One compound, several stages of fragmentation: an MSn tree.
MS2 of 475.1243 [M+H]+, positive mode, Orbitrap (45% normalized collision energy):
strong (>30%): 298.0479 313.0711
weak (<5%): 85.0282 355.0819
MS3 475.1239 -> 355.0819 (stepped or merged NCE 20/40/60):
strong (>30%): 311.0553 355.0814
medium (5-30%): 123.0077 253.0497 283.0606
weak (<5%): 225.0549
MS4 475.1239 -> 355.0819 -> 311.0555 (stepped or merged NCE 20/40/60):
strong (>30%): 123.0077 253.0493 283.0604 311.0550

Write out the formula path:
C23H23O11+ -(C4H8O4)-> C19H15O7+ -(C2H4O)-> C17H11O6+
Formula: C23H22O11
Smiles: COc1c2c(cc3occ(-c4ccc(OC5OC(CO)C(O)C(O)C5O)cc4)c(=O)c13)OCO2
Name: 5-Methoxy-4'-(beta-D-glucopyranosyloxy)-6,7-(methylenedioxy)isoflavone
